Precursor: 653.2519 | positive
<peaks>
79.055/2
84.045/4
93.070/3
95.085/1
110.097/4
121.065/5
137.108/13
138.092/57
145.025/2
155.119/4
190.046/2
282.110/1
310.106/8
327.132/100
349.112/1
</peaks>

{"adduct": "[2M+H]+", "neutral_mass": "326.1242", "formula": "C16H17F3N2O2", "fragments": "327.132 C16H18F3N2O2+; 138.092 C8H12NO+; 121.065 C8H9O+; 110.097 C7H12N+; 84.045 C4H6NO+", "groups": "amide, lactam, benzene ring, aryl fluoride", "smiles": "O=C(Cc1cc(F)c(F)cc1F)NC1CCC(=O)NC1C1CC1", "instrument": "Bruker timsTOF Pro 2", "collision_energy": "stepped 20/40/60 eV", "ccs": "236.6"}
